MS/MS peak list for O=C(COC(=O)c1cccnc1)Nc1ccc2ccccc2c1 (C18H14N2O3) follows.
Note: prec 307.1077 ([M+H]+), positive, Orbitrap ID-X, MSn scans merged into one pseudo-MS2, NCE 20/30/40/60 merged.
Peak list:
strong (>30%): 124.0390 [C6H6NO2+] 307.1075 [C18H15N2O3+]
medium (5-30%): 51.0229 53.0385 78.0337 [C5H4N+] 80.0493 [C5H6N+] 96.0442 [C5H6NO+] 106.0285 [C6H4NO+] 129.0696 [C10H9+] 156.0806 [C11H10N+] 164.0340 [C8H6NO3+] 184.0755 [C12H10NO+]
weak (<5%): 141.0697 154.0649 [C11H8N+]
